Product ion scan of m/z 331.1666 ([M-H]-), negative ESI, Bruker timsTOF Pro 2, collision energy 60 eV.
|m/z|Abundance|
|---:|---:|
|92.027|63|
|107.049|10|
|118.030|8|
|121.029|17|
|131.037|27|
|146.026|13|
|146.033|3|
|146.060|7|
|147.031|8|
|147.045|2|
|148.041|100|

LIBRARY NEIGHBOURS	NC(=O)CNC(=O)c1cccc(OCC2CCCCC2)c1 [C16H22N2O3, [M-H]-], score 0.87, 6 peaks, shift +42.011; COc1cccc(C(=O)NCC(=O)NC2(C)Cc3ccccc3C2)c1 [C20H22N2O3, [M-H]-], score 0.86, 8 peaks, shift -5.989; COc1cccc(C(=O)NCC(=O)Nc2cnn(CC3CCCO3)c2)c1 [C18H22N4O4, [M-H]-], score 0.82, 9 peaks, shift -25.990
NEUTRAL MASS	332.1736
FORMULA	C18H24N2O4
FRAGMENTS	148.041 C8H6NO2-; 147.031 C8H5NO2-; 146.026 C8H4NO2-; 131.037 C8H5NO-; 121.029 C7H5O2-; 118.030 C7H4NO-; 107.049 C7H7O-; 92.027 C6H4O-
SMILES	COc1cccc(C(=O)NCC(=O)NC2(C)CCOC2C2CC2)c1
